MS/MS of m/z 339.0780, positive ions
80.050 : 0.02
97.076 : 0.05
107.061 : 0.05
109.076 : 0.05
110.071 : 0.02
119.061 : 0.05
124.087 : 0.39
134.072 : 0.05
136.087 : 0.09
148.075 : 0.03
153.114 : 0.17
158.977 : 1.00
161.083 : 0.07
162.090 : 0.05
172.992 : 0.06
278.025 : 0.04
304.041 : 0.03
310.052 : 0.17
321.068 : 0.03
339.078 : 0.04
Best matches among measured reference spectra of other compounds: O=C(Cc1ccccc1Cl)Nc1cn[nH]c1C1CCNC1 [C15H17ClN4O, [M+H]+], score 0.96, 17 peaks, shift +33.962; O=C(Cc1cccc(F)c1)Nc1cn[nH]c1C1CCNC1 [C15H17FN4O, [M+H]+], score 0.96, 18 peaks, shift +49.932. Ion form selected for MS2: [M+H]+. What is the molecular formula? C15H16Cl2N4O. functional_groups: amide, secondary amine, benzene ring, pyrrolidine, pyrazole, aryl chloride. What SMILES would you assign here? c1(Cl)cccc(Cl)c1CC(=O)Nc1cn[nH]c1C1CCNC1. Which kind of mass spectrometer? Bruker timsTOF Pro 2. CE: 40 eV. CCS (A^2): 173.8.
